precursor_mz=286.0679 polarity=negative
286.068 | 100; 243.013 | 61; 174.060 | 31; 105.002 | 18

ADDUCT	[M-H]-
NEUTRAL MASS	287.0747
CANDIDATE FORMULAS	C13H18ClNO2S (+1.7 ppm), C16H11F2NO2 (-2.1 ppm), C9H8F3N7O (+3.3 ppm), C8H19Cl2N5S (+4.7 ppm), C19H13NS (-5.9 ppm); 41 CHNOPSFCl formulas within 10 ppm
FORMULA	C13H18ClNO2S
FRAGMENTS	243.013 C10H10ClNO2S-, 174.060 C7H12NO2S-, 105.002 C3H5O2S-
SMILES	CC(C)C(NS(=O)(=O)C1CC1)c1ccccc1Cl
INSTRUMENT	Bruker timsTOF Pro 2
COLLISION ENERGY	20 eV
CCS	162.0
